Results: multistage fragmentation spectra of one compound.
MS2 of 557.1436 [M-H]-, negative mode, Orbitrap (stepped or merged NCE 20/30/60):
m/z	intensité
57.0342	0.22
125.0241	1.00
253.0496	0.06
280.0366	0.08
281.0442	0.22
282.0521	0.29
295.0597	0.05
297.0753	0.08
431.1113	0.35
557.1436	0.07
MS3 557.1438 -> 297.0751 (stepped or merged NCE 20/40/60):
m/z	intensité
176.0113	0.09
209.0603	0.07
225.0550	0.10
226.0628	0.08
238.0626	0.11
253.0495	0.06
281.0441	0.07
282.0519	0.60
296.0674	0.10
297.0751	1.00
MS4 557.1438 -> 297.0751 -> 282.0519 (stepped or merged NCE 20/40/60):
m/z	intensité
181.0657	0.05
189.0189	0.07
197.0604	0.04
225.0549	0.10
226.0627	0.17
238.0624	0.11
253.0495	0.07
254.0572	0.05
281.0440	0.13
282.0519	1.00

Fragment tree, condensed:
C31H25O10- -(C14H12O5)-> C17H13O5- -(CH3)-> C16H10O5-
{"formula": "C31H26O10", "smiles": "COc1ccc(C2Oc3cc(O)cc(O)c3C(=O)C2c2c(O)cc3c(c2O)CC(O)C(c2ccc(O)cc2)O3)cc1"}
